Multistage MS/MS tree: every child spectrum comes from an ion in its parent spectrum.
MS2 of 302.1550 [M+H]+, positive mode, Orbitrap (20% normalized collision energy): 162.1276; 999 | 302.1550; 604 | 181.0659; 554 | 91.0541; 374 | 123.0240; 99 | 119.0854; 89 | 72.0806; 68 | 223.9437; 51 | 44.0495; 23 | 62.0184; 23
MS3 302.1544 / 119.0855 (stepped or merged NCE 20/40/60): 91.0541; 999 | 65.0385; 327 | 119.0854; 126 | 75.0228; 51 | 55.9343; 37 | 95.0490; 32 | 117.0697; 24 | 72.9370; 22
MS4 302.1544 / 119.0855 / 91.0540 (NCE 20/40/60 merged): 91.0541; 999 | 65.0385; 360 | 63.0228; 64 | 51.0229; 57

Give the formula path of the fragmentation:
C18H21FNO2+, minus C9H10FNO2 gives C9H11+, minus C2H4 gives C7H7+
Molecular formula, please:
C18H20FNO2
Q: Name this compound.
1-[benzyl(methyl)amino]propan-2-yl 4-fluorobenzoate
Proposed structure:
C(c1ccccc1)N(C)CC(C)OC(=O)c1ccc(F)cc1
